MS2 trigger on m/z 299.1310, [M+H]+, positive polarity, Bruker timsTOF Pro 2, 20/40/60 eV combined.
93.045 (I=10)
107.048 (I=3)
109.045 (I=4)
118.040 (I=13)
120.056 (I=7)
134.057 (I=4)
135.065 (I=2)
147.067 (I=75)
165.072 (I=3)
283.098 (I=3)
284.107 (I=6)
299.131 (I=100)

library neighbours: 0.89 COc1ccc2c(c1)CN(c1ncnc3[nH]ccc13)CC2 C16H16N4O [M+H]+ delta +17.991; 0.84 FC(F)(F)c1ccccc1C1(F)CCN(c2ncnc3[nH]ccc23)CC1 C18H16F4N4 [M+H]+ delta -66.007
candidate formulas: C16H15FN4O (+2.5 ppm), C10H17F3N4O3 (-5.2 ppm), C11H18N6O2S (+8.5 ppm); 33 CHNOPSFCl formulas within 10 ppm
formula: C16H15FN4O
fragments: 284.107 C15H13FN4O+, 120.056 C6H6N3+, 118.040 C6H4N3+
groups: methoxy, benzene ring, pyrimidine, aryl fluoride
smiles: COc1cc2c(cc1F)CN(c1ncnc3[nH]ccc13)CC2
